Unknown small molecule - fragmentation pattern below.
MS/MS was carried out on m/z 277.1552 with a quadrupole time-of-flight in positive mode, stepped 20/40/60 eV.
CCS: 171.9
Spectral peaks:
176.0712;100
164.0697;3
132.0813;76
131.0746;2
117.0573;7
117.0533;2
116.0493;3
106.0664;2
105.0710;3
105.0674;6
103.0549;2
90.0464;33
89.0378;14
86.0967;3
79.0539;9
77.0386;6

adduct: [M+H]+
formula: C15H20N2O3
groups: amide, carbamate, benzene ring
smiles: CCC(C)C(=O)NCc1ccc(N2CCOC2=O)cc1
